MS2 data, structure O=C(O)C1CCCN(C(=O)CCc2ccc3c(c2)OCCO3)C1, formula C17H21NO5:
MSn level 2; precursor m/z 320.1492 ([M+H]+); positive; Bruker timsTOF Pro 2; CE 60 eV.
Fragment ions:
77.039 24
84.081 45
91.055 11
93.070 8
103.055 5
105.034 13
112.076 11
121.065 17
123.045 34
131.050 7
149.060 100
